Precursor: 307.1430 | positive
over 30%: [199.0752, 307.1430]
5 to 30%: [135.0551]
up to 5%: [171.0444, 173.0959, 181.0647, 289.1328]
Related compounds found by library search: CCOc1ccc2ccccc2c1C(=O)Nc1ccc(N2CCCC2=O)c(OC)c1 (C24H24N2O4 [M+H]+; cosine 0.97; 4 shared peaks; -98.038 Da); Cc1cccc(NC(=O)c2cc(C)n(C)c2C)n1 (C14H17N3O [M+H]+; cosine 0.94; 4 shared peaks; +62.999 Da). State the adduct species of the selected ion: [M+H]+. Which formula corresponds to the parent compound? C19H18N2O2. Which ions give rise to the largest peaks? 289.1328 C19H17N2O+, 199.0752 C13H11O2+, 135.0551 C7H7N2O+. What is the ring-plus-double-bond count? 12. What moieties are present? amide, benzene ring, pyridine. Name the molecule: 2-ethoxy-N-(4-methyl-2-pyridinyl)-1-naphthamide. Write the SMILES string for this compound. CCOc1ccc2ccccc2c1C(=O)Nc1cc(C)ccn1. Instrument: Orbitrap ID-X. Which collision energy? NCE 20%.
